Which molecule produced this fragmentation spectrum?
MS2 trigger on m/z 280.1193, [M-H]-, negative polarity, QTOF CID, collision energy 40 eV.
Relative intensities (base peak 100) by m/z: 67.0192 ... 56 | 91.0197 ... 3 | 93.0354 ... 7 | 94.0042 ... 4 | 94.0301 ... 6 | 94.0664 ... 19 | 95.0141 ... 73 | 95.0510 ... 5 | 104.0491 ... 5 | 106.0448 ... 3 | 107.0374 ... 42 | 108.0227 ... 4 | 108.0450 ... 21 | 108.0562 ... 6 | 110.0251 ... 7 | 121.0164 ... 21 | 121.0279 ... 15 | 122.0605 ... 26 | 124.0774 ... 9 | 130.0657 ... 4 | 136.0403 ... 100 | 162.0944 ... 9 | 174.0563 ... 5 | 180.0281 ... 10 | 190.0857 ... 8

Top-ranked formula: C14H19NO5
Name: 3-ethoxy-1-(furan-2-amido)-2,2-dimethylcyclobutane-1-carboxylic acid
Top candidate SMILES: CCOC1CC(NC(=O)c2ccco2)(C(=O)O)C1(C)C
